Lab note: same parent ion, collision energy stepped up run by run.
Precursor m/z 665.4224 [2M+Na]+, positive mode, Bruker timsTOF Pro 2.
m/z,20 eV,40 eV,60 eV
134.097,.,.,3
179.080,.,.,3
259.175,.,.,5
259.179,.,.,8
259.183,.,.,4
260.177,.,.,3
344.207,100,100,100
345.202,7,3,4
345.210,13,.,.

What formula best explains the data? C16H27N5O2
Identify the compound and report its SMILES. C1CN(CC(=O)NC2CCC(C)CC2)CC1(O)Cn1ccnn1
Record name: 2-{3-hydroxy-3-[(1H-1,2,3-triazol-1-yl)methyl]pyrrolidin-1-yl}-N-(4-methylcyclohexyl)acetamide
